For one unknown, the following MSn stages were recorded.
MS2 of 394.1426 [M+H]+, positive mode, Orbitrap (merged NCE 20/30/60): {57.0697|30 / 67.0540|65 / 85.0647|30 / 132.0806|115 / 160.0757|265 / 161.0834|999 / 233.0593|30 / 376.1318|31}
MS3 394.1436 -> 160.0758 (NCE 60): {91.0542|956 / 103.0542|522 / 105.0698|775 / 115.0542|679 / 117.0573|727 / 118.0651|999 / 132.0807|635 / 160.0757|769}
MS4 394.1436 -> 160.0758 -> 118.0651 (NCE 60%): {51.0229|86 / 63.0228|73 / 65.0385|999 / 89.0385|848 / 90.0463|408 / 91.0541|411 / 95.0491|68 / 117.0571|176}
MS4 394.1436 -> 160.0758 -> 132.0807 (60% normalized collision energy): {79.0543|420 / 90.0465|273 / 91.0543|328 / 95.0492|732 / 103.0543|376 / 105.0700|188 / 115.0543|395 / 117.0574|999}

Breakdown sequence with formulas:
C18H24N3O5S+ -(C8H14N2O4S)-> C10H10NO+ -(C2H2O)-> C8H8N+
C18H24N3O5S+ -(C8H14N2O4S)-> C10H10NO+ -(CO)-> C9H10N+
formula: C18H23N3O5S
smiles: CN(c1cccc(CCC(=O)O)c1)S(=O)(=O)c1cnn(C2CCOCC2)c1
